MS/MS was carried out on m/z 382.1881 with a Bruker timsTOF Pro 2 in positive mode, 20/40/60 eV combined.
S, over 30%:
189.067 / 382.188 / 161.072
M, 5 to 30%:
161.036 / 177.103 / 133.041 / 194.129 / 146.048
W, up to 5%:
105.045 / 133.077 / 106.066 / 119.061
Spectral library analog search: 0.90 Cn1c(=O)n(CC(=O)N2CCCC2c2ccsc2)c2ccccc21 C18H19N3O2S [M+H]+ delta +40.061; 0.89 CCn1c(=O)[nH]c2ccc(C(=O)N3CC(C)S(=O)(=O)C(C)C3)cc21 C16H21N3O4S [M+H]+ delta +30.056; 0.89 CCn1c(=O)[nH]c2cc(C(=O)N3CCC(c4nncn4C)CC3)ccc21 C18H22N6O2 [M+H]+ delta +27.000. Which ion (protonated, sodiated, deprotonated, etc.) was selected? [M+H]+. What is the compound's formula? C20H23N5O3. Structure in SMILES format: CCn1c(=O)[nH]c2ccc(C(=O)NCc3cccc(N4CCOCC4)n3)cc21. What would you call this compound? 3-ethyl-N-{[6-(morpholin-4-yl)pyridin-2-yl]methyl}-2-oxo-2,3-dihydro-1H-1,3-benzodiazole-5-carboxamide.
